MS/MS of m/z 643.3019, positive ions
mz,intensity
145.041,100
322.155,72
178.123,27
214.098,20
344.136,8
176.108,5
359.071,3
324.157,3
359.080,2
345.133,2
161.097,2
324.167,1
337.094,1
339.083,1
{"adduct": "[2M+H]+", "neutral_mass": "321.1477", "formula": "C19H19N3O2", "precursor_ion": "C38H39N6O4+", "fragments": "322.155 C19H20N3O2+; 214.098 C12H12N3O+; 178.123 C11H16NO+; 176.108 C11H14NO+; 145.041 C8H5N2O+", "smiles": "COc1ccc(C2CCCN2C(=O)c2c[nH]c3ncccc23)cc1", "instrument": "Bruker timsTOF Pro 2", "collision_energy": "40 eV", "ccs": "248.1"}
